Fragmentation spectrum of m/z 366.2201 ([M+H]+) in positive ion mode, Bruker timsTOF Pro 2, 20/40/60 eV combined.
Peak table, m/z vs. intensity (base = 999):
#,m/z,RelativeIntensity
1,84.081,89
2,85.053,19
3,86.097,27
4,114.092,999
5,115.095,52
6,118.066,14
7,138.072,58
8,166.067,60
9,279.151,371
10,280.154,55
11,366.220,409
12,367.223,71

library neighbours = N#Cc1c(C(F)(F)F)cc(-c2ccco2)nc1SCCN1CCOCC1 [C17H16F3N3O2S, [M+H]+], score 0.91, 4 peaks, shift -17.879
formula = C19H28FN3O3
rdbe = 7
smiles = CCN1CCOCC1C(=O)NCC(c1cccc(F)c1)N1CCOCC1
